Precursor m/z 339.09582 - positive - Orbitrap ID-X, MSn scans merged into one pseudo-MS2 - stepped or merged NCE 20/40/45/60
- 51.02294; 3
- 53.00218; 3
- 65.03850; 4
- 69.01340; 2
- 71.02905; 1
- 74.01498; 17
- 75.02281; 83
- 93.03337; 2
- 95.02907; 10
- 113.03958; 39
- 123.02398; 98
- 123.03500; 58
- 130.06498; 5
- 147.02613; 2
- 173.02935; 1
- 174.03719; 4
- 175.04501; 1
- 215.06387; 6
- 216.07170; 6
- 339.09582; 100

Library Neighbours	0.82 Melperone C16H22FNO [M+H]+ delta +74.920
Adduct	[M+H]+
Neutral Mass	338.0889
Formula	C19H15FN2OS
Smiles	Cc1nc(-c2ccc3c(c2)CCN3C(=O)c2ccc(F)cc2)cs1
Name	1-(4-FLUOROBENZOYL)-5-(2-METHYL-1,3-THIAZOL-4-YL)-2,3-DIHYDRO-1H-INDOLE
